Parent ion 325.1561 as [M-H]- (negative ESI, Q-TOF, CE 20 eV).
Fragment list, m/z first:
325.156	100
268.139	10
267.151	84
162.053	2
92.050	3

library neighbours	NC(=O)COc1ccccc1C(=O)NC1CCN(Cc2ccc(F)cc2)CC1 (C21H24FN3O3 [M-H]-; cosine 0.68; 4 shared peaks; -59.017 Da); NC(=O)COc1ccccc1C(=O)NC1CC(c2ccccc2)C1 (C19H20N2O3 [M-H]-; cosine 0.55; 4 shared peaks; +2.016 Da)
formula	C19H22N2O3
name	4-(carbamoylmethoxy)-N-(4-phenylbutan-2-yl)benzamide
smiles	CC(CCc1ccccc1)NC(=O)c1ccc(OCC(N)=O)cc1
